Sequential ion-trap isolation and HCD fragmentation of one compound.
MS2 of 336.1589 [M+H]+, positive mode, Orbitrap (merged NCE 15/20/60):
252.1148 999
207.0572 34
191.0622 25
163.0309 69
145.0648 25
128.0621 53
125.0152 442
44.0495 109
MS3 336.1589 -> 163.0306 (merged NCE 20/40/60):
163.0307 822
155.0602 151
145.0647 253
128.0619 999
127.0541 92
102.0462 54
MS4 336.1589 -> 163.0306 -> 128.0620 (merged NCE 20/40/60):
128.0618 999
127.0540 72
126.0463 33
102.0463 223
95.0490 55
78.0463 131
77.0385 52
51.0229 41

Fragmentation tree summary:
C16H23ClN5O+ -(C6H15N5O)-> C10H8Cl+ -(Cl)-> C10H8+
Question: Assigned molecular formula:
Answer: C16H22ClN5O
Question: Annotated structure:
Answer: CC(NCC1(c2ccc(Cl)cc2)CCOCC1)c1nnnn1C
